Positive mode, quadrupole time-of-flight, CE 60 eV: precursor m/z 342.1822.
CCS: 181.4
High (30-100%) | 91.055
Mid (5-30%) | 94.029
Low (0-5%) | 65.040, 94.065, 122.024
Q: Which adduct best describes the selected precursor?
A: [M+H]+
Q: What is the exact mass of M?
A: 341.1739
Q: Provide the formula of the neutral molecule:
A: C19H23N3O3
Q: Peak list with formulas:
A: 94.029 C5H4NO+; 91.055 C7H7+
Q: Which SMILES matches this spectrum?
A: O=C(NC1CN(Cc2ccccc2)CCC1CO)c1cccc(=O)[nH]1
